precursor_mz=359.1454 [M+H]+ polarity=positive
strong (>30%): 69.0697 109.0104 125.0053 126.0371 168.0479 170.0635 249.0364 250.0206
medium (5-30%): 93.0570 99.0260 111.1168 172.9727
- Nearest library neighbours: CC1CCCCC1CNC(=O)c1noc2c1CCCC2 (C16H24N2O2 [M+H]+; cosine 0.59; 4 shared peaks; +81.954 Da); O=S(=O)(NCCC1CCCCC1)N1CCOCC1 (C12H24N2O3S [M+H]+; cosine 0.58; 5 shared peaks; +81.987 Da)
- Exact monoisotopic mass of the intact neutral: 358.1385
- Proposed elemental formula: C16H26N2O3S2
- Deduced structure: S(=O)(=O)(NC1CCCCCCC1)c1ccc(CCNC(C)=O)s1
- MS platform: Orbitrap ID-X
- Which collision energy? NCE 15/20/60 merged
